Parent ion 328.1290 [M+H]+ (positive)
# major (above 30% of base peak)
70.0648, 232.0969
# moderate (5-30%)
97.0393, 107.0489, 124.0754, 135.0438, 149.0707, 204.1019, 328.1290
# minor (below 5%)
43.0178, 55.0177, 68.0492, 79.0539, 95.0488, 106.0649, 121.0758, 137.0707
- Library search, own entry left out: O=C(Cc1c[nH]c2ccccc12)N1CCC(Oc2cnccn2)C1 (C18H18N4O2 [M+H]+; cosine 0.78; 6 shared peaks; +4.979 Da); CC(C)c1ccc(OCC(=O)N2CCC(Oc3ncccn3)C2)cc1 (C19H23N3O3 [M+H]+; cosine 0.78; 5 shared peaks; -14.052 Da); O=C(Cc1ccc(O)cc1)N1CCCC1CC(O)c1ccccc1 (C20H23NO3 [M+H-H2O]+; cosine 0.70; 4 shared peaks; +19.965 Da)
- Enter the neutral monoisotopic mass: 327.1219
- Candidate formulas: C17H17N3O4 (-0.6 ppm), C13H21F3NO3P (+1.9 ppm), C12H18ClN7O2 (+2.1 ppm); 26 CHNOPSFCl formulas within 5 ppm
- Elemental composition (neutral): C17H17N3O4
- Deduce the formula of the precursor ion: C17H18N3O4+
- Top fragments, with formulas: 232.0969 C13H14NO3+; 204.1019 C12H14NO2+; 149.0707 C8H9N2O+; 135.0438 C8H7O2+; 124.0754 C7H10NO+; 107.0489 C7H7O+; 97.0393 C4H5N2O+; 70.0648 C4H8N+
- Structure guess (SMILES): O=C(C1COc2ccccc2O1)N1CCC(Oc2cccnn2)C1
- Instrument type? Orbitrap ID-X
- Energy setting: merged NCE 20/30/60
